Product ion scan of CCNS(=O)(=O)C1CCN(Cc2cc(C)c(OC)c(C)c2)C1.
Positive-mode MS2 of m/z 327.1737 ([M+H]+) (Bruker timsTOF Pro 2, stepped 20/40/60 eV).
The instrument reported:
91.055 44 C7H7+
105.071 77 C8H9+
133.066 27 C9H9O+
134.074 52 C9H10O+
149.098 999 C10H13O+
